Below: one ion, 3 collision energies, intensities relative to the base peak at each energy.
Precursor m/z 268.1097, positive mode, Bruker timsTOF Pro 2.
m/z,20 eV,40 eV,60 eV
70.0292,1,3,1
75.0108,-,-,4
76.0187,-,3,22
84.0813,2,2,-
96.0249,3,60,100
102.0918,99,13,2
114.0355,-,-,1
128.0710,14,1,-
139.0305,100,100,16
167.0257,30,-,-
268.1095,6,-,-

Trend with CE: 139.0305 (C6H4FN2O+) dominant early, 96.0249 (C5H3FN+) dominant late.
Q: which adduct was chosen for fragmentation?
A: [M+H]+
Q: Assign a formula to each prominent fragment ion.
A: 167.0257 C7H4FN2O2+; 139.0305 C6H4FN2O+; 128.0710 C6H10NO2+; 102.0918 C5H12NO+; 96.0249 C5H3FN+; 76.0187 C5H2N+
Q: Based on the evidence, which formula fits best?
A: C12H14FN3O3
Q: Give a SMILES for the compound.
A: CC1CN(C(=O)C(=O)Nc2ccc(F)cn2)CCO1
